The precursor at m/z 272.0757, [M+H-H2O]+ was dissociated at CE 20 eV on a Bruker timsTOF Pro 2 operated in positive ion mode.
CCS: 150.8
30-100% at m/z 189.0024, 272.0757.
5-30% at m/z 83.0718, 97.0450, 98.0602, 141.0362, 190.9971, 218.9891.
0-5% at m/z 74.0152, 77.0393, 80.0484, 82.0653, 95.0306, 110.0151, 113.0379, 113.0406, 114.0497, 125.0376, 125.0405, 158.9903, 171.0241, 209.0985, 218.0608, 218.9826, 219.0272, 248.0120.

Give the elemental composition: C12H16FNO4S. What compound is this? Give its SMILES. COc1ccc(F)cc1S(=O)(=O)NCC1CCCO1.
